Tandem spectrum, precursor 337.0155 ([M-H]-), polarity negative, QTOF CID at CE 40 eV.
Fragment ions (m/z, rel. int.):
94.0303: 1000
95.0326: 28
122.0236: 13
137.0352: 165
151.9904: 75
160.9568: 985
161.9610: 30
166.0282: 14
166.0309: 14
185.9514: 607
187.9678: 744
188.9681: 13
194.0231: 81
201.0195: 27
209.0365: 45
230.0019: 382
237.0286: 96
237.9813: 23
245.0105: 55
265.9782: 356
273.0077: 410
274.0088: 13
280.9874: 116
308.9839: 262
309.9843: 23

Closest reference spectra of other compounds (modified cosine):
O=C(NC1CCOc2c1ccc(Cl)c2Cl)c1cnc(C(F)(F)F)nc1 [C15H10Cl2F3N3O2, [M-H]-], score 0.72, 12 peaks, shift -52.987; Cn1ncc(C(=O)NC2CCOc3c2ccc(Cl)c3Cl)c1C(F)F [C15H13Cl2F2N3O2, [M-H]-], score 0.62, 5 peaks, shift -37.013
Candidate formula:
C15H12Cl2N2O3
Fragment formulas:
273.0077 C13H6ClN2O3-; 187.9678 C7H4Cl2NO-; 185.9514 C7H2Cl2NO-; 160.9568 C6H3Cl2O-; 94.0303 C5H4NO-
Which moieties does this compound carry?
amide, benzene ring, pyridine, aryl chloride
Candidate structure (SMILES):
O=C(NC1CCOc2c1ccc(Cl)c2Cl)c1cccc(=O)[nH]1
